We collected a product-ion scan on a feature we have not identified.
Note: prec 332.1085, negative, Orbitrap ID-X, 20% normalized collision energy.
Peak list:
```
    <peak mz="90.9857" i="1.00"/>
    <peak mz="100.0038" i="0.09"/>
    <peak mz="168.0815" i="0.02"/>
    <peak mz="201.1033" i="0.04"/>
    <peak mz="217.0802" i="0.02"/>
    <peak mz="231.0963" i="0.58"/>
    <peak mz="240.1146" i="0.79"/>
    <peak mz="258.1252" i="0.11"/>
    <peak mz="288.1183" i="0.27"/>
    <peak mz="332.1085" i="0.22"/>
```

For [M-H]- the neutral molecule weighs 332.1085 + 1.0073 = 333.1158.
Even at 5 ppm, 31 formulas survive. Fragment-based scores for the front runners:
C13H20FN3O4S -0.2 ppm, 100%
C9H25ClN5O2PS +0.8 ppm, 97%
C16H19N3O3S +3.2 ppm, 100%
Tie-break: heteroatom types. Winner C16H19N3O3S (+3.2 ppm, RDBE 9); runner-up C13H20FN3O4S needs more element kinds.
Fragment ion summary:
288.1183 C15H18N3OS-, loss of carbon dioxide (CO2)
231.0963 C13H15N2S-, loss of C3H3NO3
100.0038 C3H2NO3-, loss of C13H16N2S
Matched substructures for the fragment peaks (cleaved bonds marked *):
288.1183 *CNC(=O)CSc1nc2c(cc1C#N)CC(CC)CC2
231.0963 *CSc1nc2c(cc1C#N)CC(CC)CC2
100.0038 *C(=O)NCC(=O)O
Structure: CCC1CCc2nc(SCC(=O)NCC(=O)O)c(C#N)cc2C1 (C16H19N3O3S).
